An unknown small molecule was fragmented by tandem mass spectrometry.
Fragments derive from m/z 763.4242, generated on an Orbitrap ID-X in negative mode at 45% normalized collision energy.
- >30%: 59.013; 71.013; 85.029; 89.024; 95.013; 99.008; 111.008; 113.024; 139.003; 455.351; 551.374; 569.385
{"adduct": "[M-H]-", "neutral_mass": "764.4347", "formula": "C41H64O13", "smiles": "CC1(C)CCC2(C(=O)O)CCC3(C)C(=CCC4C5(C)CCC(OC6OC(C(=O)O)C(O)C(OC7OCC(O)C(O)C7O)C6O)C(C)(C)C5CCC43C)C2C1", "name": "Momordin Ic"}
